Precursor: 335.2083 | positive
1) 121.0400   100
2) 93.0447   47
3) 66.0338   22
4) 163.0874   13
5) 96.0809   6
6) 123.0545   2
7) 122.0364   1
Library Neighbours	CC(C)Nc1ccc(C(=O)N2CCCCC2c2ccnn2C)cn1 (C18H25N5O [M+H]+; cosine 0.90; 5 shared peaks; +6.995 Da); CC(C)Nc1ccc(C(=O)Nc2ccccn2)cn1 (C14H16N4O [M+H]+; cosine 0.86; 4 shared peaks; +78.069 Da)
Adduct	[M+H]+
Formula	C17H26N4O3
Smiles	CNC(=O)CC1(O)CCCN(C(=O)c2ccc(NC(C)C)nc2)C1
Instrument	Bruker timsTOF Pro 2
Collision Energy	60 eV
Ccs	182.3
